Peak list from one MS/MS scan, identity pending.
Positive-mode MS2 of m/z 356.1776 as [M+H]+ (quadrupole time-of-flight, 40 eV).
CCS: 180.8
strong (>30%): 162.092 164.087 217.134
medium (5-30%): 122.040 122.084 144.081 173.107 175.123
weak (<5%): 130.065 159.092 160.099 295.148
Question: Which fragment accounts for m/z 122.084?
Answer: C7H10N2+
Question: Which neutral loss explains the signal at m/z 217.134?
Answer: C7H6FNO
Question: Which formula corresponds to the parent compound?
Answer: C20H22FN3O2
Question: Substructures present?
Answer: amide, lactam, aniline nitrogen, benzene ring, aryl fluoride
Question: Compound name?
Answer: N-(3-{[1-(2-fluorophenyl)-2-oxopiperidin-3-yl]amino}phenyl)-N-methylacetamide
Question: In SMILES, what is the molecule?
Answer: CC(=O)N(C)c1cccc(NC2CCCN(c3ccccc3F)C2=O)c1
